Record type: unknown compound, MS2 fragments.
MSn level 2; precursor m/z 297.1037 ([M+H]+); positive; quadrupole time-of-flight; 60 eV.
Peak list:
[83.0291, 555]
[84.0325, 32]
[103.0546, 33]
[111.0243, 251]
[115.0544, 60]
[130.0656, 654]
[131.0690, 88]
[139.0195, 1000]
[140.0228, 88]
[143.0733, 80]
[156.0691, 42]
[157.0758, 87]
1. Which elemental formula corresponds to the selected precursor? C17H14FN2O2+
2. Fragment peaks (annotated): 157.0758 C10H9N2+, 139.0195 C7H4FO2+, 130.0656 C9H8N+, 111.0243 C6H4FO+, 83.0291 C5H4F+
3. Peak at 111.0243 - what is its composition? C6H4FO+
4. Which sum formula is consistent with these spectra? C17H13FN2O2
5. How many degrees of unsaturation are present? 12
6. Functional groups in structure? amide, phenol, benzene ring, pyridine, aryl fluoride
7. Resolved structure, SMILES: O=C(NCc1ccnc2ccccc12)c1ccc(O)cc1F
